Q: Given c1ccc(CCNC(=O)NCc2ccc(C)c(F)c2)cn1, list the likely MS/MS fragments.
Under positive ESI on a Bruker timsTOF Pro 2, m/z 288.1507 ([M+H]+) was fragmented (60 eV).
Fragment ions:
#Ion m/z	I(rel)	assignment
106.0655	100	C7H8N+
93.0575	61	C6H7N+
123.0610	53	C8H8F+
77.0389	40	C6H5+
103.0548	31	C8H7+
78.0347	17
97.0454	7	C6H6F+
149.0714	7	C8H9N2O+
92.0497	6	C6H6N+
79.0543	4
102.0467	4
80.0498	4	C5H6N+
